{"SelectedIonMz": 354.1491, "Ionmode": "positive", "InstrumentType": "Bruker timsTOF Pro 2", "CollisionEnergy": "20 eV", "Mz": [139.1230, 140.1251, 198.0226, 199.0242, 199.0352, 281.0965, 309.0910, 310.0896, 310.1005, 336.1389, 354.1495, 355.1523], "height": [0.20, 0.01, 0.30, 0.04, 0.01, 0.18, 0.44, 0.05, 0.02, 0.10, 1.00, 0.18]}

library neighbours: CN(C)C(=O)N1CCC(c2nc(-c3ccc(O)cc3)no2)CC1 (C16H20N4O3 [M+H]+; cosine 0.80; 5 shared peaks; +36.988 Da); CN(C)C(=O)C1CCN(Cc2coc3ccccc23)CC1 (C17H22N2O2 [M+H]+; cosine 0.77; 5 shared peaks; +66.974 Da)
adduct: [M+H]+
neutral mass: 353.1409
formula: C16H23N3O4S
fragments: 336.1389 C16H22N3O3S+, 309.0910 C14H17N2O4S+, 281.0965 C13H17N2O3S+, 198.0226 C8H8NO3S+, 139.1230 C8H15N2+
smiles: CCNC(=O)C1CCCN(C(=O)c2cccc(NS(C)(=O)=O)c2)C1
name: N-ethyl-1-(3-methanesulfonamidobenzoyl)piperidine-3-carboxamide
